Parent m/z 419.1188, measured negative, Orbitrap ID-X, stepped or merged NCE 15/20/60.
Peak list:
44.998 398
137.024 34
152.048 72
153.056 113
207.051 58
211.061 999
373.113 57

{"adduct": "[M+HCOO]-", "formula": "C16H22O10", "class": "Phenylpropanoids and polyketides > Tannins > Hydrolyzable tannins", "smiles": "COc1cc(C(=O)OC2OC(CO)C(O)C(O)C2O)cc(OC)c1OC", "name": "C16H22O10"}
